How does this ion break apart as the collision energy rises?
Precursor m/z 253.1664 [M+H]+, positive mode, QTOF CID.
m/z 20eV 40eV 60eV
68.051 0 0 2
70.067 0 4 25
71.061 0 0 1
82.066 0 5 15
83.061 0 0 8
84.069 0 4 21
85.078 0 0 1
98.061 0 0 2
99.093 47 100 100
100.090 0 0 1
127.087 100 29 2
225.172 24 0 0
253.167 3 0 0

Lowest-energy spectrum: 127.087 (C6H11N2O+) on top. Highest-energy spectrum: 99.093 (C5H11N2+) on top.
Fragments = 225.172 C11H21N4O+, 127.087 C6H11N2O+, 99.093 C5H11N2+, 84.069 C4H8N2+, 82.066 C5H8N+, 70.067 C4H8N+
Formula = C12H20N4O2
Smiles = CC1C(=O)NCCN1Cc1nnc(C(C)(C)C)o1
